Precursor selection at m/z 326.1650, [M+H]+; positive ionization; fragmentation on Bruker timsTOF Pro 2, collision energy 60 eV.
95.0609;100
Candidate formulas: C14H23N5O2S (+1.5 ppm), C13H25ClFN3O3 (+2.7 ppm), C11H27N5O2S2 (-8.9 ppm), C18H25ClFNO (-9.7 ppm); 31 CHNOPSFCl formulas within 10 ppm
Molecular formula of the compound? C14H23N5O2S
Unsaturation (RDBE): 6
Output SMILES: CCCN(Cc1cnn(C)c1)S(=O)(=O)c1cn(C(C)C)cn1
What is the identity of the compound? N-[(1-methyl-1H-pyrazol-4-yl)methyl]-1-(propan-2-yl)-N-propyl-1H-imidazole-4-sulfonamide
